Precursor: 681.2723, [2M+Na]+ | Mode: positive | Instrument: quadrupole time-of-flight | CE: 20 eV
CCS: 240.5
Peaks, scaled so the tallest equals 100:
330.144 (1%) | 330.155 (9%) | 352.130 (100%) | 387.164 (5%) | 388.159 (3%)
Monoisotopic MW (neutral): 329.1409
Formula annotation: C14H23N3O4S
